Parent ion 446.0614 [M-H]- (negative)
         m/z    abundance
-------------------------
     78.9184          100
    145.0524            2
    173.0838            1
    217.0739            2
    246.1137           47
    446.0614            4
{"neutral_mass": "447.0681", "formula": "C21H22BrNO5", "fragments": "246.1137 C14H16NO3-; 78.9184 Br-", "smiles": "CCOC(=O)C1=C(CC)NC2=C(C(=O)CCC2)C1c1cc2c(cc1Br)OCO2", "instrument": "Orbitrap ID-X", "collision_energy": "NCE 20/30/60 merged"}
